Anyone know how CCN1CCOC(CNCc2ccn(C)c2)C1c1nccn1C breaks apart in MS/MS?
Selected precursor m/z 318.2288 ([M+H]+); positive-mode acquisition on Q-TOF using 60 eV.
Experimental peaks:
dominant [>30%]	94.0655 [C6H8N+]
intermediate [5-30%]	78.0334 [C5H4N+] / 93.0576 [C6H7N+]
minor [<5%]	114.0919 [C6H12NO+]
Ion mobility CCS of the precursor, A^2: 176.5
